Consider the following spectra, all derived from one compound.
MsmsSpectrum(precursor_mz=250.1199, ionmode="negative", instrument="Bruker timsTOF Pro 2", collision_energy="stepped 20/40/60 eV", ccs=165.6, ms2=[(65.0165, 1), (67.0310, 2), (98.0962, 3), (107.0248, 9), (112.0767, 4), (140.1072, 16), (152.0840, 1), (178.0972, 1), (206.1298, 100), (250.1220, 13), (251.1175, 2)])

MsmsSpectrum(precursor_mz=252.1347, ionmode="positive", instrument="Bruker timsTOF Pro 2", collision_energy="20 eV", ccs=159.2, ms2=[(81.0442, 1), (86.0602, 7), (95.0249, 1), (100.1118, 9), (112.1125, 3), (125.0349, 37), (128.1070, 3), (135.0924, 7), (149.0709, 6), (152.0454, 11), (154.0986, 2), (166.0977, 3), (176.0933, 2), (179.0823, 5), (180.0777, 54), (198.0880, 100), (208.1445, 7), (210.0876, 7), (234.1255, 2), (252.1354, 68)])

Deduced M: 251.1272 from 250.1199 as [M-H]-; 251.1274 from 252.1347 as [M+H]+.
Formula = C12H17N3O3
Fragments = from the [M-H]- precursor, 206.1298 C11H16N3O-; 140.1072 C8H14NO-; 112.0767 C6H10NO-; 107.0248 C5H3N2O-
Smiles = CCN(CC1CC1)C(=O)Cn1cc(C(=O)O)cn1
